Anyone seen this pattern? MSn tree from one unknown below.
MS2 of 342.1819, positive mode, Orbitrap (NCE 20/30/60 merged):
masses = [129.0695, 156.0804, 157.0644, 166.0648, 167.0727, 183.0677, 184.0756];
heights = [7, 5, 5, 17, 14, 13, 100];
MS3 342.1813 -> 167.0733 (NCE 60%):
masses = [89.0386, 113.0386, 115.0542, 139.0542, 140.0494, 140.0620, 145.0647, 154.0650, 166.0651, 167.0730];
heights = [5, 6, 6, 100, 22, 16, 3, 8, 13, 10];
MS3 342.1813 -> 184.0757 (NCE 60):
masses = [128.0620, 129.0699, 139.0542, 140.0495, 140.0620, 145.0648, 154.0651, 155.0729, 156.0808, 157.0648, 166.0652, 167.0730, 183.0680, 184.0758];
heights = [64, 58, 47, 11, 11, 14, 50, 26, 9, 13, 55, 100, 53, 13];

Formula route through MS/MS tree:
C19H24N3O3+ -(C7H15N2O3)-> C12H9N+
C19H24N3O3+ -(C7H14N2O2)-> C12H10NO+
1. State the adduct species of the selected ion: [M+H]+
2. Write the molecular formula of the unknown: C19H23N3O3
3. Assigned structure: COCC(=O)N1CCN(C(=O)c2c[nH]cc2Cc2ccccc2)CC1
